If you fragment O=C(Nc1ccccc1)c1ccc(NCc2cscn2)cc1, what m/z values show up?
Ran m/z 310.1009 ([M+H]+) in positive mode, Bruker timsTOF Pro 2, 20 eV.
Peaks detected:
   peak_mz         RA
   98.0069          6
  120.0455         38
  191.0645         20
  217.0437        100
  310.1014         47
Collision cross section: 178.2
